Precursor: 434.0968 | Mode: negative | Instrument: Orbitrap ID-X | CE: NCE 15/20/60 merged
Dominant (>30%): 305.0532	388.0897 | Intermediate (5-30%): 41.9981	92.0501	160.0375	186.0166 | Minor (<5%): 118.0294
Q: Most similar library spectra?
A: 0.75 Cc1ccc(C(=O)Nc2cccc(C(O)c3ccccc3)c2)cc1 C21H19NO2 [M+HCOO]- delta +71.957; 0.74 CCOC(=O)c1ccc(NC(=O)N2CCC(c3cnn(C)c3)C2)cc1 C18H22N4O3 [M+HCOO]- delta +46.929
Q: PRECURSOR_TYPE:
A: [M+HCOO]-
Q: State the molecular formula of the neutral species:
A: C19H14F3N3O3
Q: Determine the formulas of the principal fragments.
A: 388.0897 C19H13F3N3O3-, 92.0501 C6H6N-, 41.9981 CNO-
Q: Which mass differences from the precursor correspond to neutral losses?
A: CH2O2 (formic acid from the adduct) to 388.0897
Q: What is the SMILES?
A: Cc1cc(C(=O)Nc2cccc(C(=O)Nc3cccc(C(F)(F)F)c3)c2)on1
